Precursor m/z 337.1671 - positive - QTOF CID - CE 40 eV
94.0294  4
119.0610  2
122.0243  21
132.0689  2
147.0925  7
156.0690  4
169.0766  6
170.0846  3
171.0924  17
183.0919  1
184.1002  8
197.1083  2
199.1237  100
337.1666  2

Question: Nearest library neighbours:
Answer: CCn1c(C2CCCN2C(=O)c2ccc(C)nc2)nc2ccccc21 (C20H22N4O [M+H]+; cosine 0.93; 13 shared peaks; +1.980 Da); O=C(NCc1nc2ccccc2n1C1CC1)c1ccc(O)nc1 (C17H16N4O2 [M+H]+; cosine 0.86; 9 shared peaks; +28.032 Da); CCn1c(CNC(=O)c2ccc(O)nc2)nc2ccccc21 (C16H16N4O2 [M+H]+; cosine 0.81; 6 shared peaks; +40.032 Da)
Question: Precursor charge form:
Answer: [M+H]+
Question: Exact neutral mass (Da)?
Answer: 336.1586
Question: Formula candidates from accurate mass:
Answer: C19H20N4O2 (+3.6 ppm), C14H26FN2O4P (-4.8 ppm), C12H17FN10O (+8.2 ppm); 41 CHNOPSFCl formulas within 10 ppm
Question: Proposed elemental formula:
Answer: C19H20N4O2
Question: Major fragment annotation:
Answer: 199.1237 C13H15N2+; 184.1002 C12H12N2+; 171.0924 C11H11N2+; 147.0925 C9H11N2+; 122.0243 C6H4NO2+
Question: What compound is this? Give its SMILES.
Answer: CCn1c(C2CCCN2C(=O)c2cc[nH]c(=O)c2)nc2ccccc21
Question: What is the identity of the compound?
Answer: 4-[2-(1-ethyl-1H-1,3-benzodiazol-2-yl)pyrrolidine-1-carbonyl]-1,2-dihydropyridin-2-one
